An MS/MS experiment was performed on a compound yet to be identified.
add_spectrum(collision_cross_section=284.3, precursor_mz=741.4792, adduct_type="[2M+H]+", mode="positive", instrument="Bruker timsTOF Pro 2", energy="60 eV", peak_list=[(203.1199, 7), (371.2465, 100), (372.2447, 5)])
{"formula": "C21H30N4O2", "smiles": "CC1CCCN(c2cc(C(=O)N3CCC4(CCN(C)C4=O)CC3)ccn2)C1", "name": "2-methyl-8-[2-(3-methylpiperidin-1-yl)pyridine-4-carbonyl]-2,8-diazaspiro[4.5]decan-1-one"}
